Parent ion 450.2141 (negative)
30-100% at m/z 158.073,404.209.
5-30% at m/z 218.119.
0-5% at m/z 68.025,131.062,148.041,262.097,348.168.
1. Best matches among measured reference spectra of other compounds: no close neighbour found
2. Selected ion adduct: [M+HCOO]-
3. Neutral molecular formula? C23H27N5O2
4. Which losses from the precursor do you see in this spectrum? CH2O2 (formic acid from the adduct) to 404.209
5. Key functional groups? amide; aniline nitrogen; benzene ring; morpholine
6. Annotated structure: Cc1cc(CNc2ccc(C(=O)N3CC(C)OC(C)C3)cc2)ccc1-n1cncn1
7. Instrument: Bruker timsTOF Pro 2
8. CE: 40 eV
9. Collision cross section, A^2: 223.3
